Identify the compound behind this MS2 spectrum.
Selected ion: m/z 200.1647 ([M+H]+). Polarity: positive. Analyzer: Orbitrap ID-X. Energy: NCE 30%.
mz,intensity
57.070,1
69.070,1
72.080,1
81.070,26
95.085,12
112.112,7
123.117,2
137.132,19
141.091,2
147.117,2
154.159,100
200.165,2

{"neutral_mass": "199.1572", "precursor_ion": "C11H22NO2+", "fragments": "154.159 C10H20N+, 137.132 C10H17+, 112.112 C7H14N+, 95.085 C7H11+, 81.070 C6H9+", "neutral_losses": "CH2O2 (formic acid (or H2O + CO)) to 154.159, C4H8O2 (C4H8O2) to 112.112", "formula": "C11H21NO2", "rdbe": "2", "groups": "carboxylic acid; primary amine", "name": "1-amino-5-methyl-2-(propan-2-yl)cyclohexane-1-carboxylic acid", "smiles": "CC1CCC(C(C)C)C(N)(C(=O)O)C1"}
